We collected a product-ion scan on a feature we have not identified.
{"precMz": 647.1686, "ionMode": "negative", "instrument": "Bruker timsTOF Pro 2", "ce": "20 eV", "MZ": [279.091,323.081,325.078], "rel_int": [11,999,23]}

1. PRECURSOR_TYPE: [2M-H]-
2. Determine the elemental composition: C15H17ClN2O4
3. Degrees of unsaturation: 8
4. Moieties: carboxylic acid, amide, benzene ring, piperidine, aryl chloride
5. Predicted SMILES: CNC(=O)C1CCC(C(=O)O)N(C(=O)c2ccc(Cl)cc2)C1
6. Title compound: (2S,5S)-1-(4-chlorobenzoyl)-5-(methylcarbamoyl)piperidine-2-carboxylic acid
